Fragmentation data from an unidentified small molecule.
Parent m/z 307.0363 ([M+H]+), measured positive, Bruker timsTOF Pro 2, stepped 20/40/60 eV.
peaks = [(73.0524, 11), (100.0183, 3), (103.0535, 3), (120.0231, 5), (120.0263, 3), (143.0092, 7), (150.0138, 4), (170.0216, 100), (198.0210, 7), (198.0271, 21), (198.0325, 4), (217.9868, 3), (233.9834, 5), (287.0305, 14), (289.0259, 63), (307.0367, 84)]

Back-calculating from [M+H]+, 307.0363 - 1.0073 yields a neutral mass of 306.0290 Da.
Only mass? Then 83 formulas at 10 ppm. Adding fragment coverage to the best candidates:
C11H9F3N2O3S +1.4 ppm, 99%
C8H8ClFN6O4 +3.5 ppm, 99%
C6H10ClF3N6OS +4.2 ppm, 99%
Candidates C11H9F3N2O3S and C8H8ClFN6O4 explain the spectrum equally; C11H9F3N2O3S is correct (+1.4 ppm, RDBE 7).
Fragment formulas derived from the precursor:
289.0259 C11H8F3N2O2S+, loss of water (H2O)
287.0305 C11H9F2N2O3S+, loss of hydrogen fluoride (FH)
233.9834 C8H3F3NO2S+, loss of C3H7NO
170.0216 C8H3F3N+, loss of C3H7NO3S
150.0138 C8H2F2N+, loss of C3H8FNO3S
73.0524 C3H7NO+, loss of C8H3F3NO2S
The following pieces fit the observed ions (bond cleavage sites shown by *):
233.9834 *S(=O)(=O)c1ccc(C#N)c(C(F)(F)F)c1
170.0216 *c1ccc(C#N)c(C(F)(F)F)c1
73.0524 *CC(=O)NC
In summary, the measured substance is CNC(=O)CS(=O)(=O)c1ccc(C#N)c(C(F)(F)F)c1, of composition C11H9F3N2O3S.
